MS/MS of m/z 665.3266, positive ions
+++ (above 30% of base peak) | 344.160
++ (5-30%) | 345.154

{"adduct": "[2M+Na]+", "formula": "C16H23N3O4", "instrument": "Bruker timsTOF Pro 2", "collision_energy": "40 eV", "ccs": "241.2"}
